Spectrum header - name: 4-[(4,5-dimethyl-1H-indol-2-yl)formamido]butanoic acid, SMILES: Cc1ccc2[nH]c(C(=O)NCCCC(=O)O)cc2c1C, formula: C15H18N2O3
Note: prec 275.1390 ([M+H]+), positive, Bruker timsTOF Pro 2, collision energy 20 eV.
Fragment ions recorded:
86.061 : 8 = C4H8NO+
146.097 : 8 = C10H12N+
172.076 : 100 = C11H10NO+
275.140 : 2 = C15H19N2O3+
CCS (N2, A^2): 167.1
